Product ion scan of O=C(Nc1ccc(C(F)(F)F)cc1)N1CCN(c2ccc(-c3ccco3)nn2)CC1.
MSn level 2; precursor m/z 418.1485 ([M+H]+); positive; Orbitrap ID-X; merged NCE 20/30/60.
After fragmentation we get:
418.1482 ... 58 | 257.1034 ... 40 | 231.1240 ... 100 | 229.0722 ... 7 | 214.0976 ... 12 | 188.0818 ... 44 | 136.0868 ... 7 | 83.0602 ... 6
